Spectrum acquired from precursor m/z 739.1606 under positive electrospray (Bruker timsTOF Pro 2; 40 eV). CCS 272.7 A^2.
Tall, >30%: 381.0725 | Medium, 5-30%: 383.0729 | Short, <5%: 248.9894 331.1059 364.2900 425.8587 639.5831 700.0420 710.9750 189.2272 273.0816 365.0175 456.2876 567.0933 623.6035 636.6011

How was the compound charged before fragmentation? [2M+Na]+. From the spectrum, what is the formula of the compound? C16H20Cl2N2O3. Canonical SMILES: COc1cc(Cl)c(Cl)cc1C(=O)N1CCC(N2CCOCC2)C1. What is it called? 4-[1-(4,5-dichloro-2-methoxybenzoyl)pyrrolidin-3-yl]morpholine.
